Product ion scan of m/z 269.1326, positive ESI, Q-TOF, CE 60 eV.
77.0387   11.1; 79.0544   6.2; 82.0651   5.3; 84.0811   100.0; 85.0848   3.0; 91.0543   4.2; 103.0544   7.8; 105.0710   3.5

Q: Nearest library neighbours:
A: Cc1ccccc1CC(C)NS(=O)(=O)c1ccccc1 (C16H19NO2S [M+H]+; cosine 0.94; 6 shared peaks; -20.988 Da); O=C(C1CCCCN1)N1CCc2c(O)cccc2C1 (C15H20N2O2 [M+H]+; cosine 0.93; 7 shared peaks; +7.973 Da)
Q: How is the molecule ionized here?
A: [M+H]+
Q: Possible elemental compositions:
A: C21H16 (+0.5 ppm), C13H20N2O2S (+2.9 ppm), C11H25O3PS (-3.3 ppm), C9H20N2O7 (-6.4 ppm); 19 CHNOPSFCl formulas within 10 ppm
Q: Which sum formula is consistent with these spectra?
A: C13H20N2O2S
Q: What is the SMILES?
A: CCc1ccccc1S(=O)(=O)NC1CCCNC1
